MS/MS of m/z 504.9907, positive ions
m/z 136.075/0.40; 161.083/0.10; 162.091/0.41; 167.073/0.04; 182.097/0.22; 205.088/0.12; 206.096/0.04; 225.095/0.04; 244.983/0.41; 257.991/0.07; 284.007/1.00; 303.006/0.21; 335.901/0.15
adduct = [M+H]+
formula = C22H19Br2FN2O
fragments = 284.007 C15H11BrN+, 244.983 C12H8BrN+, 182.097 C10H13FNO+, 162.091 C10H12NO+, 136.075 C8H10NO+
smiles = COc1cccc(NCC(F)Cn2c3ccc(Br)cc3c3cc(Br)ccc32)c1
name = P7C3-A20
instrument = Orbitrap ID-X
collision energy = NCE 30%
